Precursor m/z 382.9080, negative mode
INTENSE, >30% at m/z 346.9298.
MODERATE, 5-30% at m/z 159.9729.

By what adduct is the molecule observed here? [M+Cl]-. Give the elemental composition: C13H8Cl4N2O. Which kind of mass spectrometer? Orbitrap ID-X. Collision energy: NCE 15%.
